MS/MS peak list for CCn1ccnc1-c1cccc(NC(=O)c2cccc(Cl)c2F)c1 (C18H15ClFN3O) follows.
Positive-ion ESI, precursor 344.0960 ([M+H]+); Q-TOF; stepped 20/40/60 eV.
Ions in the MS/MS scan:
ProductMz: 128.9909 132.0689 143.0611 156.9857 159.0818 161.0718 298.0551 316.0655 344.0971
I: 10 6 5 37 6 6 2 38 100
ion: [C6H3ClF+] - - [C7H3ClFO+] - - [C16H10ClFN3+] [C16H12ClFN3O+] [C18H16ClFN3O+]
